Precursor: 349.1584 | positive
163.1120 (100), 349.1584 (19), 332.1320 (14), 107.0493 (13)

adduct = [M+H]+
candidate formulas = C18H24N2O3S (+1.0 ppm), C13H25ClN6OS (+3.5 ppm), C16H29O4PS (-3.7 ppm); 36 CHNOPSFCl formulas within 5 ppm
formula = C18H24N2O3S
fragments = 332.1320 C18H22NO3S+, 163.1120 C11H15O+, 107.0493 C7H7O+
diagnostic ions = 107.0493 = hydroxybenzyl
smiles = CCCCOc1ccc(CCC=C2SC(=O)N(CCN)C2=O)cc1
instrument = Orbitrap ID-X
collision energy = 20% (normalized)
